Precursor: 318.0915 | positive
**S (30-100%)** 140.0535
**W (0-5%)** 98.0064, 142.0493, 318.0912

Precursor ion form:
[M+H]+
Molecular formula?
C15H15N3O3S
Which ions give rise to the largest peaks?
140.0535 C7H10NS+
Q: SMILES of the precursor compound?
CCC(C)(NC(=O)c1cc(-c2ccco2)on1)c1nccs1
MS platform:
Bruker timsTOF Pro 2
Collision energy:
20 eV
CCS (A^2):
173.6
